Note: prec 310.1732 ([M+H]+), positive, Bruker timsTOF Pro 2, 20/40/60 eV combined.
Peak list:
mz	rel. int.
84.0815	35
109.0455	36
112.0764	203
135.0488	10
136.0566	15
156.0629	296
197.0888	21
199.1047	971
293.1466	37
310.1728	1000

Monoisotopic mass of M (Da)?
309.1653
The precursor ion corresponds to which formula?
C16H22F2N3O+
Which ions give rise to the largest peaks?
293.1466 C16H19F2N2O+; 199.1047 C10H13F2N2+; 156.0629 C8H8F2N+; 112.0764 C6H10NO+; 84.0815 C5H10N+
Observed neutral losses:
H3N (ammonia) to 293.1466
Provide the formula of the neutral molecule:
C16H21F2N3O
Proposed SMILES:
NC1CCC(C(=O)N2CCN(c3cc(F)ccc3F)CC2)C1
